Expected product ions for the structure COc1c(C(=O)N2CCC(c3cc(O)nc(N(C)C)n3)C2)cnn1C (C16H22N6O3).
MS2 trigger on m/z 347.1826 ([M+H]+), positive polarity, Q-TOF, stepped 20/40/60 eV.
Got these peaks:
123.0191 / 5% C5H3N2O2+;
124.0270 / 31%;
139.0506 / 100% C6H7N2O2+;
235.1192 / 10% C11H15N4O2+;
347.1832 / 27% C16H23N6O3+
Collision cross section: 179.9
